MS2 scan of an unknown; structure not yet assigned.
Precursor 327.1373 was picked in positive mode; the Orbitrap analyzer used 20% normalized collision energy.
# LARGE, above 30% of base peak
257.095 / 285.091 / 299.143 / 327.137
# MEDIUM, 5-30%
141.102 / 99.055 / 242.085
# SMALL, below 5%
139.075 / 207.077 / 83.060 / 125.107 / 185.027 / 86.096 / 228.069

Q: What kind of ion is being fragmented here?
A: [M+H]+
Q: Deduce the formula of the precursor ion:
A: C15H23N2O4S+
Q: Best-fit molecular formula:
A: C15H22N2O4S
Q: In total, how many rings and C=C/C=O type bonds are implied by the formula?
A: 6
Q: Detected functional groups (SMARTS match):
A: lactam; sulfonamide; benzene ring; piperazine
Q: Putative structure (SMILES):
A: CCOc1cccc(S(=O)(=O)N2CCN(C(C)C)C(=O)C2)c1
